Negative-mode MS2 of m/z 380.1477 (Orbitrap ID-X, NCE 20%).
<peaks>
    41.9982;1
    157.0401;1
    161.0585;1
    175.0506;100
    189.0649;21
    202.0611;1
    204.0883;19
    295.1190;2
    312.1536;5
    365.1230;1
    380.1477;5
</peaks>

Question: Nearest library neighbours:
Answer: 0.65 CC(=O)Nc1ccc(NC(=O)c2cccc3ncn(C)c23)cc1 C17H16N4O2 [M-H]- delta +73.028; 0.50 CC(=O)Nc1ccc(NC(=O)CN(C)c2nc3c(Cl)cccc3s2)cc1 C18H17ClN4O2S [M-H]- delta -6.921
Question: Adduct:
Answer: [M-H]-
Question: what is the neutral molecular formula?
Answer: C18H19N7O3
Question: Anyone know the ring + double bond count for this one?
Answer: 13
Question: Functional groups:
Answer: amide, methoxy, urea, benzene ring
Question: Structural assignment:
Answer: COc1ccc(NC(=O)NCc2cccc(C(N)=O)c2)cc1-n1nnnc1C
